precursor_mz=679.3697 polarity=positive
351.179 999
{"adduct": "[2M+Na]+", "formula": "C18H24N4O2", "precursor_ion": "C36H48N8NaO4+", "fragments": "351.179 C18H24N4NaO2+", "instrument": "Bruker timsTOF Pro 2", "collision_energy": "60 eV", "ccs": "265.7"}
